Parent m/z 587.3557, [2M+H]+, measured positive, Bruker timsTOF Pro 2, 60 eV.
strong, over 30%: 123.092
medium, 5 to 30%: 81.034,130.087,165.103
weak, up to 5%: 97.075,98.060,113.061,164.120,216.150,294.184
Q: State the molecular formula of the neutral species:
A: C15H23N3O3
Q: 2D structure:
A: COC(=O)C1(CNC(=O)CC(C)c2c(C)n[nH]c2C)CC1
